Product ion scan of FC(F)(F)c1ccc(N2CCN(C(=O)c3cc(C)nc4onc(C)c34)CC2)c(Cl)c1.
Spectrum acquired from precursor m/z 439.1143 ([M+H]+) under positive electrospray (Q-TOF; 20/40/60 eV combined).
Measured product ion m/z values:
strong (>30%): 159.0557 [C9H7N2O+] 177.0663 [C9H9N2O2+] 203.0820 [C11H11N2O2+] 262.0482 439.1158 [C20H19ClF3N4O2+]
medium (5-30%): 122.0603 205.9984 [C8H4ClF3N+] 218.0924 [C11H12N3O2+] 232.1083 [C12H14N3O2+] 261.0413 263.0465 408.0723 [C19H14ClF3N3O2+]
